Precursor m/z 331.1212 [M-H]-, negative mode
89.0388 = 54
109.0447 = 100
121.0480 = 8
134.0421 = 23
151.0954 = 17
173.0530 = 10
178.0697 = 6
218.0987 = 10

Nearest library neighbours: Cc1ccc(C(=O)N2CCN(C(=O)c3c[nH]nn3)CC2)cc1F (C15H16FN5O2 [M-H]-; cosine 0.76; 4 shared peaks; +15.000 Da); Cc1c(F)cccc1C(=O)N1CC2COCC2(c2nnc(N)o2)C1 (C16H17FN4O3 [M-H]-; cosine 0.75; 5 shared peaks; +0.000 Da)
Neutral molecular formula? C16H17FN4O3
Write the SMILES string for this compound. Cc1cc(F)ccc1C(=O)N1CC2COCC2(c2nnc(N)o2)C1
Instrument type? Bruker timsTOF Pro 2
CE: 60 eV
Collision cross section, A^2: 175.8
